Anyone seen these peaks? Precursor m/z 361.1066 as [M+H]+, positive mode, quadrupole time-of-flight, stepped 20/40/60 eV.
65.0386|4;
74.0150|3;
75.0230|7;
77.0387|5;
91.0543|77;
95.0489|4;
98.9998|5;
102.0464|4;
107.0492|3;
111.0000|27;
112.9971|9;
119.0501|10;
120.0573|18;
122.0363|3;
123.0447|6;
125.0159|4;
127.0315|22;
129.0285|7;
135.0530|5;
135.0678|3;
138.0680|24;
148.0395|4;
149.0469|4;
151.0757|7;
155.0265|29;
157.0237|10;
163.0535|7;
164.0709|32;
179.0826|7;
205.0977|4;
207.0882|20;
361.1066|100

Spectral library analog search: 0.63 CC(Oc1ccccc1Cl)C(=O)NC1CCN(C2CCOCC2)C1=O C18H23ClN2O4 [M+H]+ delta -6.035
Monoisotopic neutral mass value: 360.0989
Deduce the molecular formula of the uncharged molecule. C17H17ClN4O3
Annotated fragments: 207.0882 C9H11N4O2+; 155.0265 C8H8ClO+; 127.0315 C7H8Cl+; 111.0000 C6H4Cl+; 91.0543 C7H7+
Identify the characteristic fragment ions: 125.0159 = chlorobenzyl, 77.0387 = phenyl
Molecular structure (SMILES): COc1ccc(-c2nnn(CCOc3ccc(Cl)cc3)n2)cc1OC
